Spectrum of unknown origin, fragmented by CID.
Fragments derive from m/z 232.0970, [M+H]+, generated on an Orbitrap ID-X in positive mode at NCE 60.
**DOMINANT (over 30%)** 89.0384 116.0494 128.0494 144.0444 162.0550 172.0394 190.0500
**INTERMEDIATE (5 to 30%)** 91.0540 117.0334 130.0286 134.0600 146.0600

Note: [M+H]+ assumed; M = 232.0970 - 1.0073 = 231.0897 Da.
Neutral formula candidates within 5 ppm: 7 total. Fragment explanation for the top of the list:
C5H15ClFN5O2 -0.5 ppm, 42%
C13H13NO3 +0.8 ppm, 100%
C11H15F2NS +1.7 ppm, 14%
C6H13N7OS -2.2 ppm, 6%
C8H14ClN5O +4.5 ppm, 40%
Fragment-based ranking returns C13H13NO3; error = +0.8 ppm, RDBE = 8.
Top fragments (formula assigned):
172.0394 C10H6NO2+, loss of C3H8O
162.0550 C9H8NO2+, loss of C4H6O
144.0444 C9H6NO+, loss of C4H8O2
128.0494 C9H6N+, loss of C4H8O3
116.0494 C8H6N+, loss of C5H8O3
Cleavage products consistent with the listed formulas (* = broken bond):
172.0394 *C(=O)c1cn(*)c(=O)c2ccccc12
144.0444 *c1cn(*)c(=O)c2ccccc12
Hence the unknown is CC(C)n1cc(C(=O)O)c2ccccc2c1=O, corresponding to C13H13NO3.
